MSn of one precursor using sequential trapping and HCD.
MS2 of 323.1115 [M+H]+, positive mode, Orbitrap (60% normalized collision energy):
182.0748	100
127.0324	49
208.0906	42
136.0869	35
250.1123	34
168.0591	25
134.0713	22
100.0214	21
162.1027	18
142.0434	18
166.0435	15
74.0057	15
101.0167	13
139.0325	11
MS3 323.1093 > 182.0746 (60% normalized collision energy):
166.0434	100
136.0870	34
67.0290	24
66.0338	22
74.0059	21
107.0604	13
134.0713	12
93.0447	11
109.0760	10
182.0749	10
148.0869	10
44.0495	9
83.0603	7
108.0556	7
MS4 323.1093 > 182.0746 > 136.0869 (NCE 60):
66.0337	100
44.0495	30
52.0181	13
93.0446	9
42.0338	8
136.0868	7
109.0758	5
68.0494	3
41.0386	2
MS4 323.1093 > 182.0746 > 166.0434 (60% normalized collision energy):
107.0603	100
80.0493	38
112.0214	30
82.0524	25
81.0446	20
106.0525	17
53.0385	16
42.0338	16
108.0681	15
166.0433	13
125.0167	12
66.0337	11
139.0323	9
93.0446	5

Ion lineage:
C13H19N6S2+ -(C5H7N3S)-> C8H12N3S+ -(CH2S)-> C7H10N3+
C13H19N6S2+ -(C5H7N3S)-> C8H12N3S+ -(CH4)-> C7H8N3S+
{"formula": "C13H18N6S2", "smiles": "CSc1nc(C)cc(N2CCN(c3nc(C)ns3)CC2)n1"}
